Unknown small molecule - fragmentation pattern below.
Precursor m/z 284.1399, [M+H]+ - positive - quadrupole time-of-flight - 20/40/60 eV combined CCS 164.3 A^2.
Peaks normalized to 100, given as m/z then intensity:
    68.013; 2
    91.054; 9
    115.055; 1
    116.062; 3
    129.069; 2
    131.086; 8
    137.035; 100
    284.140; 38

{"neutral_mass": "283.1321", "precursor_ion": "C16H18N3O2+", "fragments": "137.035 C6H5N2O2+; 131.086 C10H11+; 91.054 C7H7+", "diagnostic_ions": "91.054 = benzyl/tropylium", "formula": "C16H17N3O2", "rdbe": "10", "groups": "amide, benzene ring, pyrazole", "smiles": "CC1c2ccccc2CCN1C(=O)c1cc2n(n1)CCO2"}
